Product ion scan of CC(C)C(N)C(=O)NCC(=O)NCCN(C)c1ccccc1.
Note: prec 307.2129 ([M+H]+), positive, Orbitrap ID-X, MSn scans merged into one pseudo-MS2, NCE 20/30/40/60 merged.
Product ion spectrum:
- Dominant: 72.0442 [C3H6NO+] 72.0806 [C4H10N+] 101.0708 [C4H9N2O+] 200.1395 [C9H18N3O2+] 208.1447 [C11H18N3O+] 307.2133 [C16H27N4O2+]
- Intermediate: 44.0495 [C2H6N+] 55.0541 [C4H7+] 95.0490 [C6H7O+] 134.0963 [C9H12N+] 151.1230 [C9H15N2+]
- Minor: 104.0494 [C7H6N+] 119.0728 [C8H9N+] 132.0806 [C9H10N+] 289.2029 [C16H25N4O+]
